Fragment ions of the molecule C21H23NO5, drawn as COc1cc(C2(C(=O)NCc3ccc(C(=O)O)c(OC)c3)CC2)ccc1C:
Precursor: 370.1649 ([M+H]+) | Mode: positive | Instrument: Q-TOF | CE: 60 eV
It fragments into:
>30% | 137.0607 [C8H9O2+] 122.0371 [C7H6O2+] 146.0736 [C10H10O+] 105.0707 [C8H9+] 91.0549 [C7H7+]
5-30% | 94.0420 [C6H6O+] 131.0500 [C9H7O+] 103.0549 [C8H7+] 165.0557 [C9H9O3+] 145.0660 [C10H9O+] 77.0396 [C6H5+] 121.0654 [C8H9O+] 128.0627 [C10H8+] 129.0706 [C10H9+] 161.0968 [C11H13O+] 116.0626 [C9H8+]
